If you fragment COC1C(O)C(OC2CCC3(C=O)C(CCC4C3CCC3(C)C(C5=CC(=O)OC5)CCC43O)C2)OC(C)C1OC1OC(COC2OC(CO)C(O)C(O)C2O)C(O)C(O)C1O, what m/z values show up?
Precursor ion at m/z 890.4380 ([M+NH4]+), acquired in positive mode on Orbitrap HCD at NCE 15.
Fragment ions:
strong (>30%): 389.2330 [C23H33O5+] 371.2221 [C23H31O4+]
medium (5-30%): 323.1338 353.2117 [C23H29O3+] 273.0973 129.0543 [C6H9O3+] 549.3052 [C30H45O9+] 85.0281 [C4H5O2+]
